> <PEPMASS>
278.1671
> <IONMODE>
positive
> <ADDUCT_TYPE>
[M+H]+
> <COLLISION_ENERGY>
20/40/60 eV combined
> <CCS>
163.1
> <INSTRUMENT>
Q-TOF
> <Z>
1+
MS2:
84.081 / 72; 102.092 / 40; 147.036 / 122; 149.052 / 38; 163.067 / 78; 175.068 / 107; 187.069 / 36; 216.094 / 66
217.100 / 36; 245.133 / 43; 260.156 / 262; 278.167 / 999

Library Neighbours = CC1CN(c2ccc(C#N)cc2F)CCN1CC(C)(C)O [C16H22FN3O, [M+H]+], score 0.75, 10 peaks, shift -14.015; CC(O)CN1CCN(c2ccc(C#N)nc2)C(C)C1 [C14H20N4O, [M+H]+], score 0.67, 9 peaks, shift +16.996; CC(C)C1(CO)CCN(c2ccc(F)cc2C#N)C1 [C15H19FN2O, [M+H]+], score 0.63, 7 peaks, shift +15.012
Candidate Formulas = C15H20FN3O (+2.8 ppm), C14H25ClFNO (-3.8 ppm), C8H17F2N9 (+8.4 ppm); 11 CHNOPSFCl formulas within 10 ppm
Formula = C15H20FN3O
Neutral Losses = H2O (water) to 260.156
Smiles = CC1CN(c2cccc(F)c2C#N)CCN1CC(C)O
